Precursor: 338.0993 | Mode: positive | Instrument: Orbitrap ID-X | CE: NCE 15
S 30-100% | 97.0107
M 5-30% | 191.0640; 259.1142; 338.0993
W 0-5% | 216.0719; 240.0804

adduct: [M+H]+
candidate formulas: C15H19N3O2S2 (+0.5 ppm), C13H20ClNO7 (-2.4 ppm), C12H20FN3O3S2 (-2.9 ppm), C9H17Cl2N9O (-3.8 ppm); 43 CHNOPSFCl formulas within 5 ppm
formula: C15H19N3O2S2
fragments: 259.1142 C14H17N3S+, 97.0107 C5H5S+
smiles: CS(=O)(=O)c1ccc(N2CCN(Cc3cccs3)CC2)nc1
